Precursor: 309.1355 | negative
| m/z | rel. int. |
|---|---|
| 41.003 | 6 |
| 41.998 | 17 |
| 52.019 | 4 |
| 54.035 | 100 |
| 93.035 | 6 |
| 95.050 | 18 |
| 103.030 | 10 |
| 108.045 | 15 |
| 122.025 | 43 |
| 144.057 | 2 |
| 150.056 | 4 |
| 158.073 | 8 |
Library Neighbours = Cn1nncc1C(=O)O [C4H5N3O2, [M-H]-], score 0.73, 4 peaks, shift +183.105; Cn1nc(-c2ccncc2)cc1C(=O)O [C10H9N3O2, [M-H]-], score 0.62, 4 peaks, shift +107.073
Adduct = [M-H]-
Neutral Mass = 310.1430
Candidate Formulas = C13H23FO7 (0.0 ppm), C17H18N4O2 (-0.6 ppm), C12H18F4N4O (+3.6 ppm); 18 CHNOPSFCl formulas within 5 ppm
Formula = C17H18N4O2
Fragments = 158.073 C9H8N3-; 122.025 C6H4NO2-; 108.045 C6H6NO-; 95.050 C6H7O-; 41.998 CNO-
Smiles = Cc1cc(C(=O)NCc2cc(-c3ccncc3)nn2C)c(C)o1
Instrument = Orbitrap ID-X
Collision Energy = 60% (normalized)
